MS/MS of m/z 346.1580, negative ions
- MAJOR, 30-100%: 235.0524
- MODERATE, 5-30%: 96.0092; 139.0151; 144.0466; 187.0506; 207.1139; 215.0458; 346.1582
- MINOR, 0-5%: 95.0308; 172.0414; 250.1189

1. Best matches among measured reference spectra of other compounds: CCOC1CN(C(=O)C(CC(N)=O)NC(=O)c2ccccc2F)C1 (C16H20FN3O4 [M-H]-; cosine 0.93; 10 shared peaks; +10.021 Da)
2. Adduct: [M-H]-
3. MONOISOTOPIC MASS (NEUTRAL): 347.1645
4. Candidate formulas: C9H24F2N7O3P (+1.9 ppm), C18H22FN3O3 (+2.2 ppm), C14H18FN9O (+9.9 ppm); 52 CHNOPSFCl formulas within 10 ppm
5. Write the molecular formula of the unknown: C18H22FN3O3
6. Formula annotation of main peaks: 235.0524 C11H8FN2O3-; 139.0151 C5H3N2O3-; 96.0092 C4H2NO2-
7. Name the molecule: 4-{5-azaspiro[2.5]octan-5-yl}-3-[(2-fluorophenyl)formamido]-4-oxobutanamide
8. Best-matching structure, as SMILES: NC(=O)CC(NC(=O)c1ccccc1F)C(=O)N1CCCC2(CC2)C1
9. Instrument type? Bruker timsTOF Pro 2
10. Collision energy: 20/40/60 eV combined
11. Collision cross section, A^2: 183.0
